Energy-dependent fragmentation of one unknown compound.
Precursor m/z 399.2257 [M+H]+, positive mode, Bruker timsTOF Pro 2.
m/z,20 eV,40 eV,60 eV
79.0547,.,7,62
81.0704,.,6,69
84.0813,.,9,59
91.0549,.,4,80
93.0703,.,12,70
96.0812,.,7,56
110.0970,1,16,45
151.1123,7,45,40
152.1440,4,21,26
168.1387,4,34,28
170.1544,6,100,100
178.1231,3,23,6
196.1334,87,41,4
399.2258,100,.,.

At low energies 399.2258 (C21H30F3N2O2+) dominates the spectrum; 170.1544 (C10H20NO+) does so at high energies.
1. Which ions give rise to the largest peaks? 196.1334 C11H18NO2+; 178.1231 C11H16NO+; 170.1544 C10H20NO+; 168.1387 C10H18NO+; 152.1440 C10H18N+; 151.1123 C10H15O+; 110.0970 C7H12N+; 96.0812 C6H10N+
2. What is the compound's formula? C21H29F3N2O2
3. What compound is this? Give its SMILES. C1CCN(C(=O)NCC(Cc2ccccc2)C(F)(F)F)CC1C1CCCCO1
4. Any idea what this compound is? N-(2-benzyl-3,3,3-trifluoropropyl)-3-(oxan-2-yl)piperidine-1-carboxamide
